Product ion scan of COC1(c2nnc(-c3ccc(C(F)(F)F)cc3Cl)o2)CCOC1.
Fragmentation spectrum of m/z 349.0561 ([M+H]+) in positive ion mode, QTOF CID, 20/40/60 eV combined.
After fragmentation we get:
246.9882 (100, C9H3ClF3N2O+), 317.0303 (75, C13H9ClF3N2O2+), 101.0600 (52, C5H9O2+), 248.9897 (46), 178.9876 (45, C7H3ClF3+), 289.0355 (44, C12H9ClF3N2O+), 218.9935 (40, C8H3ClF3N2+), 349.0566 (40, C14H13ClF3N2O3+), 220.9958 (20), 166.9879 (18)
